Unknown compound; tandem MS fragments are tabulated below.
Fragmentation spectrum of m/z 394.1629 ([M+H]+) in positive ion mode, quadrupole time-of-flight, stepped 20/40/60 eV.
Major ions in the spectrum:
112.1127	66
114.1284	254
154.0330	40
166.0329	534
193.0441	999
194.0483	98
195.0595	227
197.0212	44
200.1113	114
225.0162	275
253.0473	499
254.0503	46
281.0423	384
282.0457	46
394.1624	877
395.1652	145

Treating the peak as [M+H]+ leaves a neutral of 394.1629 - 1.0073 = 393.1556 Da.
10 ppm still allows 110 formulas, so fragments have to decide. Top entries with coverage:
C14H22F3N7OS -0.6 ppm, 62%
C10H29FN7O2PS2 +2.7 ppm, 61%
C13H26F3N3O5S +2.8 ppm, 71%
C19H27N3O2S2 +2.9 ppm, 91%
Most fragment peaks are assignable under C19H27N3O2S2, so it is kept (+2.9 ppm, RDBE 8).
Formulas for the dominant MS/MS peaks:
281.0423 C12H13N2O2S2+, loss of C7H15N
253.0473 C11H13N2OS2+, loss of C8H15NO
225.0162 C9H9N2OS2+, loss of C10H19NO
193.0441 C9H9N2OS+, loss of C10H19NOS
114.1284 C7H16N+, loss of C12H12N2O2S2
Cleaved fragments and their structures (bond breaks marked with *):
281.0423 *C(=O)C(C)SCc1nc2sc(C)c(C)c2c(=O)[nH]1
253.0473 *C(C)SCc1nc2sc(C)c(C)c2c(=O)[nH]1
225.0162 *SCc1nc2sc(C)c(C)c2c(=O)[nH]1
193.0441 *Cc1nc2sc(C)c(C)c2c(=O)[nH]1
Conclusion: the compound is Cc1sc2nc(CSC(C)C(=O)N3CCC(C)CC3C)[nH]c(=O)c2c1C, formula C19H27N3O2S2.
